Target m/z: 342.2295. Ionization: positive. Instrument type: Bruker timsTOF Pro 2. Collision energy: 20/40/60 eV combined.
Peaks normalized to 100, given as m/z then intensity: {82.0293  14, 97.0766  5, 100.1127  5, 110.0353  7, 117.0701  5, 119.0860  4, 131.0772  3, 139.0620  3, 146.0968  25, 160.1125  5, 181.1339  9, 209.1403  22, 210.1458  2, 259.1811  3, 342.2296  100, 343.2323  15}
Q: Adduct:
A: [M+H]+
Q: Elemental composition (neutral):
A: C19H27N5O
Q: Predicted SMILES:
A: Cn1cc(C(=O)NC(CN2CCc3ccccc3C2)C(C)(C)C)nn1
